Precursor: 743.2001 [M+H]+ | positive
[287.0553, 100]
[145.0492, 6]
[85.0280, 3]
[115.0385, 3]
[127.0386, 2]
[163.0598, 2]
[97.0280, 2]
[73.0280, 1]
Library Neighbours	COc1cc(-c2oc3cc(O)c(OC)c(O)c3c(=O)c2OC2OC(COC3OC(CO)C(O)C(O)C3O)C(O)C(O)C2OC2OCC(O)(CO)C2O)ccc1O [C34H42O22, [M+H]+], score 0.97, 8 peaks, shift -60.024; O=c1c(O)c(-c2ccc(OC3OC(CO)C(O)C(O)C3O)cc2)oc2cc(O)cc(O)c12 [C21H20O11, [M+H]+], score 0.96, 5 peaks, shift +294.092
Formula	C32H38O20
Precursor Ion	C32H39O20+
Smiles	O=c1c(OC2OC(CO)C(O)C(OC3OC(CO)C(O)C(O)C3OC3OCC(O)C(O)C3O)C2O)c(-c2ccc(O)cc2)oc2cc(O)cc(O)c12
Instrument	Orbitrap ID-X
Collision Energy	NCE 20%
